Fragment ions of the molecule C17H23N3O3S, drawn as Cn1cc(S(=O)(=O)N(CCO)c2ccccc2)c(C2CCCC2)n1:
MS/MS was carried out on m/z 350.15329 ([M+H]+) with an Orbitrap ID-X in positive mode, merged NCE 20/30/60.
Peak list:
350.15314 17; 213.06923 2; 151.12281 3; 141.04794 2; 137.08329 61; 120.08048 48; 118.06485 6; 109.07573 36; 106.06484 100; 103.05380 2; 95.04883 2
